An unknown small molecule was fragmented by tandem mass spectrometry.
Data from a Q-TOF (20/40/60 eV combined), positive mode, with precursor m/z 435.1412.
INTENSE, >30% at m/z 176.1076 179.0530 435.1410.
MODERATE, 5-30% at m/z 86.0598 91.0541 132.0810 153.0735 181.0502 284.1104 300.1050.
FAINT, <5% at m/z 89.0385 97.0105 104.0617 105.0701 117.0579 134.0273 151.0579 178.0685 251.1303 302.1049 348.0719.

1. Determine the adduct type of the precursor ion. [M+H]+
2. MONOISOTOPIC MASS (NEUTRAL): 434.1334
3. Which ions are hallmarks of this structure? 91.0541 = benzyl/tropylium
4. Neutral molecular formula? C21H26N2O4S2
5. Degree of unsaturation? 10
6. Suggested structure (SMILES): C1CCc2cc(C(=O)NCc3ccc(S(=O)(=O)N4CCOCC4)cc3)sc2CC1
